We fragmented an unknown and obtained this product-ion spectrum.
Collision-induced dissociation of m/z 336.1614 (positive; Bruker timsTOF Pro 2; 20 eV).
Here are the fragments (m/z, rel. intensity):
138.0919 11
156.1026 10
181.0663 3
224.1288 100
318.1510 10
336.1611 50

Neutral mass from [M+H]+: 336.1614 - 1.0073 = 335.1541 Da.
Elemental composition C18H22FNO4 (+2.5 ppm, RDBE 8), picked from 40 formulas within 10 ppm.
Explaining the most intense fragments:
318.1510 C18H21FNO3+, loss of water (H2O)
181.0663 C10H10FO2+, loss of C8H13NO2
156.1026 C8H14NO2+, loss of C10H9FO2
The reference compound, O=C(O)C1CC12CCN(C(=O)CCCOc1cccc(F)c1)CC2, has the formula C18H22FNO4.
